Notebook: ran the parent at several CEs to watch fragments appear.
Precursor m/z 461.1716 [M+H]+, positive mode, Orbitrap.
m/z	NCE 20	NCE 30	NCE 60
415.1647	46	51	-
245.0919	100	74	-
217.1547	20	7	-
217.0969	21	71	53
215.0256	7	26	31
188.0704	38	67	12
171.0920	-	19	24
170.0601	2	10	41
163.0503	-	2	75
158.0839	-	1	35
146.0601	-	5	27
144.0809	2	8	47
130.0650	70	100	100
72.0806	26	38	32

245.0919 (C13H13N2O3+) is most intense at low collision energy but is overtaken by 130.0650 (C9H8N+) at high collision energy.
FRAGMENTS	415.1647 C25H23N2O4+, 245.0919 C13H13N2O3+, 217.0969 C12H13N2O2+, 188.0704 C11H10NO2+, 171.0920 C11H11N2+, 170.0601 C11H8NO+, 158.0839 C10H10N2+, 144.0809 C10H10N+
FORMULA	C26H24N2O6
SMILES	O=C(COc1ccc2c3c(c(=O)oc2c1)CCCC3)NC(Cc1c[nH]c2ccccc12)C(=O)O
NAME	N-{[(6-oxo-7,8,9,10-tetrahydro-6H-benzo[c]chromen-3-yl)oxy]acetyl}-L-tryptophan
